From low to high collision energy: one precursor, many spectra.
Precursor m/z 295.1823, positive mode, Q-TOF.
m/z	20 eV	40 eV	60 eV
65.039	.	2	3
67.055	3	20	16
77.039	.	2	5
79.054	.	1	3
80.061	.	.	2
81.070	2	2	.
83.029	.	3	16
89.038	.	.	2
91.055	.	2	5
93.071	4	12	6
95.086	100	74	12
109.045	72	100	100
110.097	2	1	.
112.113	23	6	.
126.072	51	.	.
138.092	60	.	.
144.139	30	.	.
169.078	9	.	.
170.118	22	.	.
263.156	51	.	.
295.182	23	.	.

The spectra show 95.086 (C7H11+) as the strongest signal at low energy, with 109.045 (C7H6F+) taking its place at high energy.
1. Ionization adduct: [M+H]+
2. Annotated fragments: 263.156 C15H20FN2O+; 170.118 C9H16NO2+; 144.139 C8H18NO+; 126.072 C7H9FN+; 112.113 C7H14N+; 109.045 C7H6F+; 95.086 C7H11+; 67.055 C5H7+
3. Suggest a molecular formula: C16H23FN2O2
4. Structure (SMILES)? C1CCC1(CCOC)CNC(=O)NCc1ccc(F)cc1
5. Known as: 1-[(4-fluorophenyl)methyl]-3-{[1-(2-methoxyethyl)cyclobutyl]methyl}urea
